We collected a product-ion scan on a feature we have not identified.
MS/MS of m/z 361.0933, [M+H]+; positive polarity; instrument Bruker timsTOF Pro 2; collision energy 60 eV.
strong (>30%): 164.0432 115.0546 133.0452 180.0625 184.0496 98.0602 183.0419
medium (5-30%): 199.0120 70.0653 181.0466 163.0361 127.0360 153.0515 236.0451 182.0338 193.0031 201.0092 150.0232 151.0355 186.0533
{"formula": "C16H16ClF3N2O2", "smiles": "CN1CC(C(=O)NC2(c3cc(C(F)(F)F)ccc3Cl)CC2)CC1=O"}
